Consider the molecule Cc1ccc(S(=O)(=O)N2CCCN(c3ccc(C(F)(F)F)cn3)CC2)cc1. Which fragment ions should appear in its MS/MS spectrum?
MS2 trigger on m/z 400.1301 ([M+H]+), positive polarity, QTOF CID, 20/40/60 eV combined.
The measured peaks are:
strong (>30%): 400.130 [C18H21F3N3O2S+]
medium (5-30%): 189.064 [C8H8F3N2+] 91.054 [C7H7+] 203.079 [C9H10F3N2+] 201.064 [C9H8F3N2+] 82.065 [C5H8N+] 83.073 [C5H9N+] 175.048 [C7H6F3N2+] 187.048 [C8H6F3N2+] 177.064 [C7H8F3N2+] 155.017 [C7H7O2S+] 163.049 [C6H6F3N2+] 68.050 [C4H6N+]
weak (<5%): 146.022 [C6H3F3N+]
CCS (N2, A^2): 185.7
